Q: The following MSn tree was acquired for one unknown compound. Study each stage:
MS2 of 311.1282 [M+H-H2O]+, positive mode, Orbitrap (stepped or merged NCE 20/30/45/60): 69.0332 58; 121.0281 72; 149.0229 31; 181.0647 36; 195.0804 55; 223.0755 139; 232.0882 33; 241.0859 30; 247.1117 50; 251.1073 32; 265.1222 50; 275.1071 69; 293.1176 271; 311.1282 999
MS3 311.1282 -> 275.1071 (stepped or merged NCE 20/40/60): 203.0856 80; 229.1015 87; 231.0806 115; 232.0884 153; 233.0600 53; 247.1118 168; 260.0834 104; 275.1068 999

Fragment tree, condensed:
C19H19O4+ -(H4O2)-> C19H15O2+
FORMULA	C19H20O5
SMILES	CC1CC(=O)C2=C(CCC3(O)C2C(=O)c2cccc(O)c2C3O)C1
NAME	Panglimycin C
